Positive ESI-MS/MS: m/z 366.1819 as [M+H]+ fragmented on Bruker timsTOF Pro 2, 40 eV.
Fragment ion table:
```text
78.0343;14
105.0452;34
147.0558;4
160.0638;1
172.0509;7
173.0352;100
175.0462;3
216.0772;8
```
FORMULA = C21H23N3O3
GROUPS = amide; benzene ring; pyridine; pyrimidine
SMILES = CC(C)(C)c1ccc(OCCNC(=O)c2cnc3ccccn3c2=O)cc1
NAME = N-[2-(4-tert-butylphenoxy)ethyl]-4-oxo-4H-pyrido[1,2-a]pyrimidine-3-carboxamide
